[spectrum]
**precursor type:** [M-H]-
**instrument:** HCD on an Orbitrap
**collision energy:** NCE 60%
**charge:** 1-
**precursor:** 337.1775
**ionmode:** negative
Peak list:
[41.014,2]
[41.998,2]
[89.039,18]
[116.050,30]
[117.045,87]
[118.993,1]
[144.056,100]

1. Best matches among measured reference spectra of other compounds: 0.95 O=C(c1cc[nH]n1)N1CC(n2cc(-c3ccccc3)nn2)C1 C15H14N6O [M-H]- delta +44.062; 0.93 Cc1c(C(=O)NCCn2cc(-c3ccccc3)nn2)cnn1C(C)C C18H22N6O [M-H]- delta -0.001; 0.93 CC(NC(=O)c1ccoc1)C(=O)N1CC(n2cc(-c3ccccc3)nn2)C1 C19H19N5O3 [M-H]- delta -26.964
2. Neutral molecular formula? C18H22N6O
3. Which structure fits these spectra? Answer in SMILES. CC(C)c1cc(C(=O)NCCn2cc(-c3ccccc3)nn2)n(C)n1
